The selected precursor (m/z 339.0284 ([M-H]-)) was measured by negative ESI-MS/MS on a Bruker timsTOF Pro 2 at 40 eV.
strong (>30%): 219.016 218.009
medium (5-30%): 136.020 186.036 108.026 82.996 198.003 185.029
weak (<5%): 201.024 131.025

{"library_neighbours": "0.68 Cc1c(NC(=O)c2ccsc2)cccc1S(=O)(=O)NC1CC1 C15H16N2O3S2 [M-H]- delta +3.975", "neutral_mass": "340.0352", "formula": "C14H13FN2O3S2", "smiles": "O=C(Nc1ccc(F)c(S(=O)(=O)NC2CC2)c1)c1ccsc1"}
